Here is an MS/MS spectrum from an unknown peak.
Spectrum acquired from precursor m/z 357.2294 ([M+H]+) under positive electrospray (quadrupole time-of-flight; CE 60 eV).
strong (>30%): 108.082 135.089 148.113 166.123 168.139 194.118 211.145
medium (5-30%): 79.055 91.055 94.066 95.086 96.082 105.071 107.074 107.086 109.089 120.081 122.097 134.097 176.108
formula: C20H28N4O2
smiles: Cn1c(CCN2CCC(C3OCCC3C(N)=O)CC2)nc2ccccc21
